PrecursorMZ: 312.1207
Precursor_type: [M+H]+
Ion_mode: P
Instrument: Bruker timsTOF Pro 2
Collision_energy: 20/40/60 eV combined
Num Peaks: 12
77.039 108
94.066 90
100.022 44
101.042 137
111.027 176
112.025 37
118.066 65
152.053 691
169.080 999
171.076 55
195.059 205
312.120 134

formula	C14H21N3OS2
smiles	C1CSCC1CNC(=O)N1CCCC1c1csc(C)n1
